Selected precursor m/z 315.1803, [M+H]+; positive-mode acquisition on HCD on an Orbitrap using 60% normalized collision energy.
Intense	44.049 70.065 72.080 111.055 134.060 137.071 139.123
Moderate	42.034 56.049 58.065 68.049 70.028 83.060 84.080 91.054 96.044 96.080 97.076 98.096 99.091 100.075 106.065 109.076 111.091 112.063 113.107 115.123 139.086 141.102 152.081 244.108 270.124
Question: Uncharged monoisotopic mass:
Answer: 314.1743
Question: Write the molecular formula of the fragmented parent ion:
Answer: C17H23N4O2+
Question: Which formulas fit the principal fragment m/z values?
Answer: 113.107 C6H13N2+, 96.080 C6H10N+, 72.080 C4H10N+, 70.065 C4H8N+, 44.049 C2H6N+
Question: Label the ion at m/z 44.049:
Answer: C2H6N+
Question: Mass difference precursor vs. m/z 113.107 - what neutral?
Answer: C11H10N2O2
Question: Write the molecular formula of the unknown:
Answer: C17H22N4O2
Question: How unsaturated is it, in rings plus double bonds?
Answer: 9
Question: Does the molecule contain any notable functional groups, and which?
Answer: tertiary amine; benzene ring; piperazine; pyrimidine
Question: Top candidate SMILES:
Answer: CCN1CCN(c2cc(=O)n(-c3cccc(C)c3)c(=O)[nH]2)CC1
